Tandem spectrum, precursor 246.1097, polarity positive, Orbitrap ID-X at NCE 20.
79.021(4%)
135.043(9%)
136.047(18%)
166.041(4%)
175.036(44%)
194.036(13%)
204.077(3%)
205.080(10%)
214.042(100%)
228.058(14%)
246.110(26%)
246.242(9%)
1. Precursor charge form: [M+Na]+
2. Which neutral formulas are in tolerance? C10H19F2NS (-0.7 ppm), C12H17NO3 (-1.6 ppm), C7H18ClN5O (+2.2 ppm), C6H18N5O2P (+3.0 ppm)
3. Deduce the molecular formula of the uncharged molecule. C12H17NO3
4. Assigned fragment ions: 175.036 C8H8NaO3+, 135.043 C8H7O2+
5. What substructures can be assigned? carboxylic acid, amide, pyrrolidine
6. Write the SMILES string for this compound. O=C(O)C1CC=CCC1C(=O)N1CCCC1
